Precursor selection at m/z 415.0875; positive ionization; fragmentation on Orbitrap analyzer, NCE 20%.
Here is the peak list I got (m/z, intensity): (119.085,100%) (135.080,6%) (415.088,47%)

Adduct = [M+H]+
Neutral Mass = 414.0794
Precursor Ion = C14H14ClF6N6+
Formula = C14H13ClF6N6
Smiles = CC(Nc1nc(NC(C)C(F)(F)F)nc(-c2cccc(Cl)n2)n1)C(F)(F)F
Name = Vorasidenib
